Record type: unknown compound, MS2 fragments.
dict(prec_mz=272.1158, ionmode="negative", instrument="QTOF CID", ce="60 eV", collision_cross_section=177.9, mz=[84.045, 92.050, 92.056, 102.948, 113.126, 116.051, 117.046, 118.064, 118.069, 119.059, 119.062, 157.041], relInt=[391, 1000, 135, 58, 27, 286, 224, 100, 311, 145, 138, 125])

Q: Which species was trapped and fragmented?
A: [M-H]-
Q: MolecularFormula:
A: C13H15N5O2
Q: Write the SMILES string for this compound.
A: O=C(Nc1ccc(Cc2nnn[nH]2)cc1)C1CCCO1
